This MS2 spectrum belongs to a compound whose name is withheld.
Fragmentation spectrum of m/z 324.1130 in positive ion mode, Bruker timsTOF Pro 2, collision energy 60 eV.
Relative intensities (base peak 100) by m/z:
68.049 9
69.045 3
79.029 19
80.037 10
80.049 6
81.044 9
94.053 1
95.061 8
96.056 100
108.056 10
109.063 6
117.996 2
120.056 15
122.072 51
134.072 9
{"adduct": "[M+H]+", "formula": "C13H17N5O3S", "smiles": "Cc1noc(C)c1S(=O)(=O)N1CCN(c2ncccn2)CC1"}
